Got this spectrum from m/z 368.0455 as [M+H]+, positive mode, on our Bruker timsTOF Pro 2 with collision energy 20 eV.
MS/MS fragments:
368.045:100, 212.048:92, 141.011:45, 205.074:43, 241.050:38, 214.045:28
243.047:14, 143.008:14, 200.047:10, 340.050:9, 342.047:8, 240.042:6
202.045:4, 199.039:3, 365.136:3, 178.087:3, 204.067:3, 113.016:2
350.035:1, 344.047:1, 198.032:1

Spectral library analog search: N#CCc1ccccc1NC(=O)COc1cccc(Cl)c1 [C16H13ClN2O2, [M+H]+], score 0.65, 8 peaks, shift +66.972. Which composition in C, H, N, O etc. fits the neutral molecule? C17H15Cl2NO4. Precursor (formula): C17H16Cl2NO4+. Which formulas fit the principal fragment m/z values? 340.050 C16H16Cl2NO3+, 212.048 C10H11ClNO2+, 205.074 C11H11NO3+, 200.047 C9H11ClNO2+, 141.011 C7H6ClO+. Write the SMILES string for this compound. O=C(COc1ccccc1Cl)Nc1cc2c(cc1Cl)OCCCO2. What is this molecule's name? N-(8-chloro-3,4-dihydro-2H-1,5-benzodioxepin-7-yl)-2-(2-chlorophenoxy)acetamide.
